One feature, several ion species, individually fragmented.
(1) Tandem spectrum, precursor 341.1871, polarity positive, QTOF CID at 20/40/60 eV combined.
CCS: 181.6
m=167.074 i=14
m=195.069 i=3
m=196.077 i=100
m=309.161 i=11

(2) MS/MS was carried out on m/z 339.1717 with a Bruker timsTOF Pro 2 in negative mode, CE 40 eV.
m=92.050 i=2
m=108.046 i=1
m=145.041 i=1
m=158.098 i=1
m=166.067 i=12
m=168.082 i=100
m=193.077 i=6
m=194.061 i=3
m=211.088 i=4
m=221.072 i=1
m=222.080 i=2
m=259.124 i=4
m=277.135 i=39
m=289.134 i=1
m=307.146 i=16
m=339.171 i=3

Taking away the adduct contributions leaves 340.1798 from 341.1871 as [M+H]+; 340.1790 from 339.1717 as [M-H]-.
Question: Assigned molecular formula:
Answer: C20H24N2O3
Question: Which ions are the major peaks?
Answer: from the [M-H]- precursor, 307.146 C19H19N2O2-; 277.135 C18H17N2O-; 193.077 C13H9N2-; 168.082 C12H10N-; 166.067 C12H8N-
Question: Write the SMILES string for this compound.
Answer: C1COCCC1(CNC(=O)c1ccccc1Nc1ccccc1)OC
